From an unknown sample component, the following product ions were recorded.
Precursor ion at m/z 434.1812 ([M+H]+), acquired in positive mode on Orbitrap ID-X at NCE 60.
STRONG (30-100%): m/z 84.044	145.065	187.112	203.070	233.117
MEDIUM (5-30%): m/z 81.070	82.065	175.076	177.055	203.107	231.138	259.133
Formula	C22H27NO8
Class	Carboxylic acids and derivatives
Smiles	CCCCc1cc(=O)oc2c(C)c(OC(C)C(=O)NC(CCC(=O)O)C(=O)O)ccc12
Name	EiM07-16994
